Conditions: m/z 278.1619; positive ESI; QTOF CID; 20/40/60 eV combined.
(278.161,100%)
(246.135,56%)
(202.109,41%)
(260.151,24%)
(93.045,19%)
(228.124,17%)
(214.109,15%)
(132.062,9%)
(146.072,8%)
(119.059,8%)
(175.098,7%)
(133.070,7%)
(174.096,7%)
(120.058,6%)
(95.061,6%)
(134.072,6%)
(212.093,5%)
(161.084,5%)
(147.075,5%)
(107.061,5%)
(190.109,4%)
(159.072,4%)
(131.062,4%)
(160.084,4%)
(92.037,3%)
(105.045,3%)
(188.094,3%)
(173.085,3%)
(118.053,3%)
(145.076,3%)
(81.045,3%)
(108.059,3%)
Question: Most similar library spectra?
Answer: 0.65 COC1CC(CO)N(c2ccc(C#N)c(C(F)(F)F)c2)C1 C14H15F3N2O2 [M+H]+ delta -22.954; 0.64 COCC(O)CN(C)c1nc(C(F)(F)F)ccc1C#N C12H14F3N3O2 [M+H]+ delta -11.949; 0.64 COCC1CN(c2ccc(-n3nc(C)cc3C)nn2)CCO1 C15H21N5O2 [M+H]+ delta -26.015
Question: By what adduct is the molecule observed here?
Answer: [M+H]+
Question: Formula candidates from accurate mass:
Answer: C10H20FN5O3 (-1.4 ppm), C13H19N5O2 (+2.7 ppm), C12H24ClN3O2 (-3.9 ppm); 9 CHNOPSFCl formulas within 10 ppm
Question: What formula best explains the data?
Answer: C13H19N5O2
Question: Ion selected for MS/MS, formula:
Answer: C13H20N5O2+
Question: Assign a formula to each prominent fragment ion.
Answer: 260.151 C13H18N5O+; 246.135 C12H16N5O+; 202.109 C10H12N5+
Question: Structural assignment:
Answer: n1nc(-n2ccc(C)n2)ccc1N(C)CC(O)COC
